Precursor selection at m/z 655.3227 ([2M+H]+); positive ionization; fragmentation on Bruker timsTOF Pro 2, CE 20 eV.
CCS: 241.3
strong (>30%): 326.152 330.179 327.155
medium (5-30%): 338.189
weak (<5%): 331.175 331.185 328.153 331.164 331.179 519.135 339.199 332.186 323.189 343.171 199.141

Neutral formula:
C18H21N3O3
Proposed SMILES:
n12ccc(OC)cc1ncc2C(=O)N1CC2(CCC2)C2COCC21
